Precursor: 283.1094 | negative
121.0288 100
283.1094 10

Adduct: [M-H]-
Candidate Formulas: C9H16N8OS (-0.4 ppm), C7H18FN6O3P (+1.7 ppm), C13H17FN2O4 (-2.0 ppm), C16H16N2O3 (+2.1 ppm); 15 CHNOPSFCl formulas within 5 ppm
Formula: C16H16N2O3
Smiles: O=C(NCCCOC(=O)c1ccccc1)c1ccncc1
Instrument: Orbitrap ID-X
Collision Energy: NCE 20%
